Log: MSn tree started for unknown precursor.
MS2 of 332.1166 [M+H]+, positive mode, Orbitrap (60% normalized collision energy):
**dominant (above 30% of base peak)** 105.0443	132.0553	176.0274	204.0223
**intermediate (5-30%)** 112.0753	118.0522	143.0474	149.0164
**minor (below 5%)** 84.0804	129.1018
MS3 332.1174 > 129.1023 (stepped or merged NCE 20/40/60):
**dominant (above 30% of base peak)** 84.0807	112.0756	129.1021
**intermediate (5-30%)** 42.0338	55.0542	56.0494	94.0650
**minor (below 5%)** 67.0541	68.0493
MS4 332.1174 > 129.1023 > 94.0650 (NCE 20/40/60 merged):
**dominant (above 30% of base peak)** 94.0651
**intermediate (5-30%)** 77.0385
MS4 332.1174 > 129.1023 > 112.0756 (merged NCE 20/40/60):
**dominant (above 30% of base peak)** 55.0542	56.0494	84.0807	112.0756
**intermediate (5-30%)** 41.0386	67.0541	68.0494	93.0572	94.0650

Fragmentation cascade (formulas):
C15H18N5O2S+ -(C9H5N3OS)-> C6H13N2O+ -(H5NO)-> C6H8N+
C15H18N5O2S+ -(C9H5N3OS)-> C6H13N2O+ -(H3N)-> C6H10NO+
formula	C15H17N5O2S
name	1-[4-AMINO-3-(PYRIDIN-2-YL)-1,2-THIAZOLE-5-CARBONYL]PIPERIDINE-4-CARBOXAMIDE
smiles	NC(=O)C1CCN(C(=O)c2snc(-c3ccccn3)c2N)CC1
